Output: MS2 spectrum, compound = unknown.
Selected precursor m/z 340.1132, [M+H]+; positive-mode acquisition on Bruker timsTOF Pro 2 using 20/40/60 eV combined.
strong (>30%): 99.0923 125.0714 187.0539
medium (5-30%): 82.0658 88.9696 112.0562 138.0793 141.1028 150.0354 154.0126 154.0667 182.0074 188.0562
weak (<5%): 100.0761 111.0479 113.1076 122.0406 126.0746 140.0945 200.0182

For [M+H]+ the neutral molecule weighs 340.1132 - 1.0073 = 339.1059.
Considering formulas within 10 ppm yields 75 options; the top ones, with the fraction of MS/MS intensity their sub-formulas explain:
C13H12F3N7O +1.1 ppm, 91%
C15H18FN3O3S +1.9 ppm, 98%
C10H13F4N7O2 -2.2 ppm, 90%
C9H19FN7O2PS +4.9 ppm, 98%
Candidate C15H18FN3O3S preferred (+1.9 ppm, RDBE 8); candidates such as C9H19FN7O2PS achieve the same coverage only with more heteroatom kinds.
Main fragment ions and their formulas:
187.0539 C7H11N2O2S+, loss of C8H8FNO
182.0074 C8H5FNOS+, loss of C7H14N2O2
154.0667 C8H9FNO+, loss of C7H10N2O2S
150.0354 C8H5FNO+, loss of C7H14N2O2S
141.1028 C7H13N2O+, loss of C8H6FNO2S
125.0714 C6H9N2O+, loss of C9H10FNO2S
99.0923 C5H11N2+, loss of C10H8FNO3S
Portions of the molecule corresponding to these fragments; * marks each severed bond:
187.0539 *S(=O)Cc1nc(CC(C)C)no1
154.0667 *CC(=O)Nc1cccc(F)c1
150.0354 *CC(=O)Nc1cccc(F)c1
141.1028 *Cc1nc(CC(C)C)no1
Formula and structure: C15H18FN3O3S; CC(C)Cc1noc(CS(=O)CC(=O)Nc2cccc(F)c2)n1
